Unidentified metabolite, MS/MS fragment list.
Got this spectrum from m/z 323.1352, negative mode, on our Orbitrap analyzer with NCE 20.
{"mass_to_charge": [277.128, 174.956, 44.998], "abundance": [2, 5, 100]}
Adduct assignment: [M+HCOO]-. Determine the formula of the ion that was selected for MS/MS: C13H23O9-. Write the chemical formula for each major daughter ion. 44.998 CHO2-. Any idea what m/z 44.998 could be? CHO2-. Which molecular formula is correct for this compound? C12H22O7. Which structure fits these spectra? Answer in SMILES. CCC(=O)CCCOC1OC(CO)C(O)C(O)C1O.
